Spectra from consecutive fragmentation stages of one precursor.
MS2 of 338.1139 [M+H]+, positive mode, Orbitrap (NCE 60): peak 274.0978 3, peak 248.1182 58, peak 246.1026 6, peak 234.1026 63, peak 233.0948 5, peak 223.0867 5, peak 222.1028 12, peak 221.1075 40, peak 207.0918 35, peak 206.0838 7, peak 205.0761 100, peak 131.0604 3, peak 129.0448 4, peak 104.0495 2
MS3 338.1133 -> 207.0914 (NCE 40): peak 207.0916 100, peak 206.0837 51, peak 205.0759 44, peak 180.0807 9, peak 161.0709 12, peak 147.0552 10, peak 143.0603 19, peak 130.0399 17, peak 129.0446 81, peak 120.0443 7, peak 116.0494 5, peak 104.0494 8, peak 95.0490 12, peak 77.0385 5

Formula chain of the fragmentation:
C18H16N3O4+ -(C4H5NO4)-> C14H11N2+
Formula	C18H15N3O4
Smiles	c1ccccc1-c1nc(NC(CC(=O)O)C(=O)O)c2ccccc2n1
